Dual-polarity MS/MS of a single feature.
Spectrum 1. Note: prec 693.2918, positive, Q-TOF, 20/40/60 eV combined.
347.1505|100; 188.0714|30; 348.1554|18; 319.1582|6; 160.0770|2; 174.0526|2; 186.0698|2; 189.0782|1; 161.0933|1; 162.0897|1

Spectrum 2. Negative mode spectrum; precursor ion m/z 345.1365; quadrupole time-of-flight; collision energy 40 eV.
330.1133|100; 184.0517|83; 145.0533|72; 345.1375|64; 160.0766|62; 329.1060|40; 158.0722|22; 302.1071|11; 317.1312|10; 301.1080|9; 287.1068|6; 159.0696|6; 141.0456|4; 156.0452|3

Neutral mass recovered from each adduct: 346.1423 from 693.2918 as [2M+H]+; 346.1438 from 345.1365 as [M-H]-.
What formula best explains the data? C20H18N4O2. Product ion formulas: from the [2M+H]+ precursor, 347.1505 C20H19N4O2+, 319.1582 C19H19N4O+, 188.0714 C11H10NO2+. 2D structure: CC1(C)C(=O)Nc2ccc(C(=O)Nc3ccc(-c4cc[nH]n4)cc3)cc21. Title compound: 3,3-dimethyl-2-oxo-N-[4-(1H-pyrazol-3-yl)phenyl]-2,3-dihydro-1H-indole-5-carboxamide.
